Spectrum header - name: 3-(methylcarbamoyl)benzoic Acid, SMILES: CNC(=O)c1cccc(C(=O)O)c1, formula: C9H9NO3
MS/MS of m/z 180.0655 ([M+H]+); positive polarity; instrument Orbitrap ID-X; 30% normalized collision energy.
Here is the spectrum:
m/z	Relative intensity
149.023	100
58.028	36
180.066	18
79.054	13
121.028	9
123.044	7
139.039	5
105.033	4
162.055	4
65.038	3
